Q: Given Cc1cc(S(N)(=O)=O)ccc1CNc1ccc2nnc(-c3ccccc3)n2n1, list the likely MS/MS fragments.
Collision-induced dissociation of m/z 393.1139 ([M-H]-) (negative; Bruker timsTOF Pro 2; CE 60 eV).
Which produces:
mz,intensity
116.0509,100
195.0677,84
167.0612,52
168.0568,38
133.0767,38
183.0675,37
106.0666,27
210.0783,27
79.9807,24
140.0495,23
170.0299,11
182.0274,10
140.0541,9
210.0880,6
131.0620,6
131.0594,3
105.0322,3
Ion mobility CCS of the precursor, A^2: 190.7
